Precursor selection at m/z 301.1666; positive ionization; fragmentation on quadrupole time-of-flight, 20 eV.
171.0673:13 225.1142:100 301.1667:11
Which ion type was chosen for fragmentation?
[M+H]+
Suggest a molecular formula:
C16H20N4O2
Can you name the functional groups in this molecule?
alcohol; nitrile; pyridine; piperidine; imidazole
Resolved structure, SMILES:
N#Cc1c(N2CCC(OCCCO)CC2)nc2ccccn12
Record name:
2-[4-(3-hydroxypropoxy)piperidin-1-yl]imidazo[1,2-a]pyridine-3-carbonitrile
